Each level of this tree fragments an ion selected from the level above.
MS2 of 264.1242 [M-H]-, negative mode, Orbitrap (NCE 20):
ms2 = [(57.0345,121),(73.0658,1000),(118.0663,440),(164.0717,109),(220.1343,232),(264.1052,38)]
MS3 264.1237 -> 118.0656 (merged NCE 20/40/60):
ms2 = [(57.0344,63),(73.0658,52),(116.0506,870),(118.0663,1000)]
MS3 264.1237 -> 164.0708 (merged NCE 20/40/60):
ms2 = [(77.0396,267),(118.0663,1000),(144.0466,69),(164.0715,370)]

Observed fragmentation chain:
C14H18NO4- -(C6H10O4)-> C8H8N-
C14H18NO4- -(C5H8O2)-> C9H10NO2-
Question: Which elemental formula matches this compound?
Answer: C14H19NO4
Question: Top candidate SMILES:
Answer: CN(C(=O)OC(C)(C)C)C(C(=O)O)c1ccccc1
Question: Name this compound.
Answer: boc-d-n-me-phg-oh
